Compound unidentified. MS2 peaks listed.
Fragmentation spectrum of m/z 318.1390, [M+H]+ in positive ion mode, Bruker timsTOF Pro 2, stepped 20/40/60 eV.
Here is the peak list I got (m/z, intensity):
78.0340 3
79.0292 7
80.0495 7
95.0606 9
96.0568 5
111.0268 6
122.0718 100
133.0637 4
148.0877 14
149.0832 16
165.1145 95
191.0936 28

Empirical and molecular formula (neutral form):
C15H19N5OS
Structure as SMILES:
O=C(NCCc1cccs1)N1CCN(c2ncccn2)CC1
